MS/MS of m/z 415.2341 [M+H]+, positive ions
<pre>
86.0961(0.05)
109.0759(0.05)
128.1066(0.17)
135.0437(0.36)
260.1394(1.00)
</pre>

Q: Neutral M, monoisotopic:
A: 414.2267
Q: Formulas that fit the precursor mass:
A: C22H30N4O4 (+0.3 ppm), C15H36ClN6O3P (-1.6 ppm), C16H36Cl2N6O2 (-2.1 ppm); 42 CHNOPSFCl formulas within 5 ppm
Q: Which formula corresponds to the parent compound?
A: C22H30N4O4
Q: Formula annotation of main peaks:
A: 260.1394 C14H18N3O2+, 128.1066 C7H14NO+, 109.0759 C6H9N2+, 86.0961 C5H12N+
Q: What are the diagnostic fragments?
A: 86.0961 = leucine/isoleucine immonium
Q: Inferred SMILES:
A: CCC(C)C(NC(C)=O)C(=O)N1CCC(c2noc(-c3ccccc3OC)n2)CC1
Q: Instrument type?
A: Orbitrap ID-X
Q: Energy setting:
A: NCE 30
